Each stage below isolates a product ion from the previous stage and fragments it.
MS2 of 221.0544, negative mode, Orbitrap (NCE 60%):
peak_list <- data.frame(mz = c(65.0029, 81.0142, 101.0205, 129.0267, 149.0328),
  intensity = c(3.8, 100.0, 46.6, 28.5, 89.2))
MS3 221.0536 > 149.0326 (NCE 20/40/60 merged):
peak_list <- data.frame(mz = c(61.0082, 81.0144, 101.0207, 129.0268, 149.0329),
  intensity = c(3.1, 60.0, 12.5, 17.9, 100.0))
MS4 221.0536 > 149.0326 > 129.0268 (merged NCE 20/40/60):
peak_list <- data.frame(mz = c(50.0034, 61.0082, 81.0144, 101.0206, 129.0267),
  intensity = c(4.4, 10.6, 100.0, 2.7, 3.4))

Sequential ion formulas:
C8H8F3N2O2- -(C3H4O2)-> C5H4F3N2- -(FH)-> C5H3F2N2-
Precursor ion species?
[M-H]-
What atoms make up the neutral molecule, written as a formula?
C8H9F3N2O2
Q: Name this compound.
3-[5-methyl-3-(trifluoromethyl)-1H-pyrazol-1-yl]propanoic acid
Any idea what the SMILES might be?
Cc1cc(C(F)(F)F)nn1CCC(=O)O
